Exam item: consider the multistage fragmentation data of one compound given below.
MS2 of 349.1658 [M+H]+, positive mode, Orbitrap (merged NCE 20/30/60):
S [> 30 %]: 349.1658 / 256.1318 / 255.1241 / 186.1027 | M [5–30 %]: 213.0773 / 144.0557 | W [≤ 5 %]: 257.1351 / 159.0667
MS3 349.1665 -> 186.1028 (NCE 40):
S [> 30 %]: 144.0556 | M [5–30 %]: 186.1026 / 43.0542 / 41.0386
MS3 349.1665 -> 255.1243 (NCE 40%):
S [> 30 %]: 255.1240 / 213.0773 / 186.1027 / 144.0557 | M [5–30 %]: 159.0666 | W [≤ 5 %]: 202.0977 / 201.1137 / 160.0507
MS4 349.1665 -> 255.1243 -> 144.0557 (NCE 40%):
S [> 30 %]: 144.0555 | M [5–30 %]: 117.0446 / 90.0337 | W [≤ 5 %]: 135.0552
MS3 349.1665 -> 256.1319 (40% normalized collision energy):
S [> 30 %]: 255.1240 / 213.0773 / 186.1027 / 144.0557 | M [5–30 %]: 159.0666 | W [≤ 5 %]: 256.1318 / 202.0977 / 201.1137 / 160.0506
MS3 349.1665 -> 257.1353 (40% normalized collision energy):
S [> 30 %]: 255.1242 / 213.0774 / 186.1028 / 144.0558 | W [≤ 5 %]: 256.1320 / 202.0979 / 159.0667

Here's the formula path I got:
C20H21N4O2+ -(C6H6O)-> C14H15N4O+
C20H21N4O2+ -(C6H5O)-> C14H16N4O+
Formula	C20H20N4O2
Name	6-[5-(1-PHENOXYETHYL)-1,2,4-OXADIAZOL-3-YL]-1-PROPYL-1H-1,3-BENZODIAZOLE
Smiles	CCCn1cnc2ccc(-c3noc(C(C)Oc4ccccc4)n3)cc21
